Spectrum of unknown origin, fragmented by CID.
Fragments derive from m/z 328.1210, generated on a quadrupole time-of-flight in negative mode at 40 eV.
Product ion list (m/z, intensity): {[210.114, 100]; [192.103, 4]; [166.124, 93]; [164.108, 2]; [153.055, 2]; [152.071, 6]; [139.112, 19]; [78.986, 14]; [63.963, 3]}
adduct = [M-H]-
formula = C15H23NO5S
smiles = C=CCN(C(=O)C1CCC(C(=O)O)CC1)C1CCS(=O)(=O)C1
